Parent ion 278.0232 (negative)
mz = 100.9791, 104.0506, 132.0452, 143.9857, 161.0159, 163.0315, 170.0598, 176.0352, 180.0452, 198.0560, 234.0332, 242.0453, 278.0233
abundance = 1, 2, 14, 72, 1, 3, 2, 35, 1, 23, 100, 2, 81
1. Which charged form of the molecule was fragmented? [M-H]-
2. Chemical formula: C13H10ClNO4
3. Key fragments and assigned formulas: 234.0332 C12H9ClNO2-, 198.0560 C12H8NO2-, 176.0352 C9H6NO3-, 143.9857 C5H3ClNO2-, 132.0452 C8H6NO-
4. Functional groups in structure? carboxylic acid, amide, benzene ring, furan, aryl chloride
5. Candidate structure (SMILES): O=C(O)c1cccc(CNC(=O)c2ccc(Cl)o2)c1
6. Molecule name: 3-{[(5-chlorofuran-2-yl)formamido]methyl}benzoic acid
7. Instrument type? Bruker timsTOF Pro 2
8. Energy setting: 20/40/60 eV combined
